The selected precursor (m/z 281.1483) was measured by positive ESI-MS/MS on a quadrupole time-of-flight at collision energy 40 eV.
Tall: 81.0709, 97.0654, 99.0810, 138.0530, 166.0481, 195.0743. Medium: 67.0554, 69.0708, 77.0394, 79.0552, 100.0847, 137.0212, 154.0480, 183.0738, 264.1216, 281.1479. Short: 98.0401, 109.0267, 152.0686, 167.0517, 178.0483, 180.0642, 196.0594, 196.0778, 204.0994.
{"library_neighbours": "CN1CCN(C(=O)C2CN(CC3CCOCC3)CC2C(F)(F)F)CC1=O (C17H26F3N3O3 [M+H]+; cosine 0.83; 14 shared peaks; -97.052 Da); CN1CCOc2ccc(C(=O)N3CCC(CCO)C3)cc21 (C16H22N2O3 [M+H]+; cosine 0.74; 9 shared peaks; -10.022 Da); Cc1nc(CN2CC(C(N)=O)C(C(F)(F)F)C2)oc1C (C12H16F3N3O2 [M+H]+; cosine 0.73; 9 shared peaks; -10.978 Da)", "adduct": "[M+H]+", "formula": "C12H19F3N2O2", "precursor_ion": "C12H20F3N2O2+", "fragments": "195.0743 C7H10F3N2O+, 166.0481 C6H7F3NO+, 138.0530 C5H7F3N+, 137.0212 C5H4F3O+, 99.0810 C6H11O+, 97.0654 C6H9O+, 81.0709 C6H9+, 69.0708 C5H9+", "groups": "amide, tertiary amine, pyrrolidine, trifluoromethyl", "smiles": "NC(=O)C1CN(CC2CCOCC2)CC1C(F)(F)F"}
